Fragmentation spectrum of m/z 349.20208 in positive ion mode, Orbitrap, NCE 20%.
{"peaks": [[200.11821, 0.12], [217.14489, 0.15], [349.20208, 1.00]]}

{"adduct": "[M+H]+", "formula": "C21H24N4O", "smiles": "Cc1nn(-c2ccccn2)c(C)c1CCNC(=O)CCc1ccccc1"}
